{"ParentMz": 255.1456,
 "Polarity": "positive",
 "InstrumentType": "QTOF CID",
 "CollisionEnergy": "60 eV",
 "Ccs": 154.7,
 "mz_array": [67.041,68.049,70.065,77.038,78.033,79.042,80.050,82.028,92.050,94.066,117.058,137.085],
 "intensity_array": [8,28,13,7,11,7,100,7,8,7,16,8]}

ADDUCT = [M+H]+
CANDIDATE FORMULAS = C11H18N4O3 (+1.7 ppm), C10H23ClN2O3 (-5.5 ppm), C10H22O7 (+7.0 ppm), C11H21ClF2N2 (+8.6 ppm), C11H18F4N2 (-9.0 ppm); 10 CHNOPSFCl formulas within 10 ppm
FORMULA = C11H18N4O3
FRAGMENTS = 80.050 C5H6N+, 78.033 C5H4N+, 70.065 C4H8N+, 68.049 C4H6N+, 67.041 C4H5N+
GROUPS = amide, alcohol, methoxy, pyrrolidine
SMILES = COC1CN(C(=O)C(C)(C)O)CC1c1c[nH]nn1
